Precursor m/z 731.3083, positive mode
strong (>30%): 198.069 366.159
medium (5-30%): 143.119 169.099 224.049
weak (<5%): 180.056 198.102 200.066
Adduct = [2M+H]+
Formula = C18H24ClN3O3
Groups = amide, alcohol, urea, benzene ring, piperidine, pyrrolidine, aryl chloride
Smiles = CC(=O)N1CCC(NC(=O)N2CCC(O)C2c2ccc(Cl)cc2)CC1
Instrument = Bruker timsTOF Pro 2
Collision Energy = 40 eV
Ccs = 263.0
